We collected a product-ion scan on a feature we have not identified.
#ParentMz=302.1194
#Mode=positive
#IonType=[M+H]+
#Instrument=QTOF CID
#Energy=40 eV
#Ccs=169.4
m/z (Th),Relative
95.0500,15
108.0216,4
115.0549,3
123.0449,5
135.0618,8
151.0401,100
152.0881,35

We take [M+H]+, so the intact neutral weighs 302.1194 - 1.0073 = 301.1121 Da.
Elemental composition C17H16FNO3 (+2.3 ppm, RDBE 10), picked from 39 formulas within 10 ppm.
Peak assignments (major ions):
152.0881 C9H11FN+, loss of C8H6O3
151.0401 C8H7O3+, loss of C9H10FN
135.0618 C9H8F+, loss of C8H9NO3
Fragment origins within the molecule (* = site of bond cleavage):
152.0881 *NC1(c2cccc(F)c2)CC1
151.0401 *C(=O)c1ccc(OC)cc1O
135.0618 *C1(c2cccc(F)c2)CC1
Output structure c1c(F)cccc1C1(NC(=O)c2ccc(OC)cc2O)CC1, formula C17H16FNO3.
